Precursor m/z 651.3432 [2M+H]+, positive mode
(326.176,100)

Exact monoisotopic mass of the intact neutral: 325.1678. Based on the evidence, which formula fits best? C20H23NO3. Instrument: Bruker timsTOF Pro 2. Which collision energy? 20 eV. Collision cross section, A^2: 246.4.
